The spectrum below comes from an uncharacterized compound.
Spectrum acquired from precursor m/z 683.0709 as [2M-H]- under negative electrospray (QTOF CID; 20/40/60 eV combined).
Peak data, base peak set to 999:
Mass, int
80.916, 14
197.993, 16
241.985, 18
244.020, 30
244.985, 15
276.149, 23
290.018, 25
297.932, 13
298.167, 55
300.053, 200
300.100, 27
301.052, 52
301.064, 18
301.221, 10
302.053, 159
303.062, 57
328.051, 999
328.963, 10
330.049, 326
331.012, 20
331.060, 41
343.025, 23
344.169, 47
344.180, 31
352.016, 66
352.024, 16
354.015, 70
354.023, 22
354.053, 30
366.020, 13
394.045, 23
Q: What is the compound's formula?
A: C14H16BrFN2O2
Q: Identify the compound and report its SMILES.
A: O=C(N)C1CN(C(=O)Cc2cc(F)ccc2Br)CC1C
Q: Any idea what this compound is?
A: (3S,4S)-1-[2-(2-bromo-5-fluorophenyl)acetyl]-4-methylpyrrolidine-3-carboxamide
